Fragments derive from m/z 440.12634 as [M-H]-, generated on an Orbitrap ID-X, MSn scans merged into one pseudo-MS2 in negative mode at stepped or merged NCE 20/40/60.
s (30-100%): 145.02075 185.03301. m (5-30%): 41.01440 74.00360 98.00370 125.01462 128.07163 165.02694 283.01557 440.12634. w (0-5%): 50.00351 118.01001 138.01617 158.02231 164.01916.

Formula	C20H22F3N3O3S
Smiles	CCOC(=O)C1CCN(C(=O)Cc2csc(Nc3cccc(C(F)(F)F)c3)n2)CC1
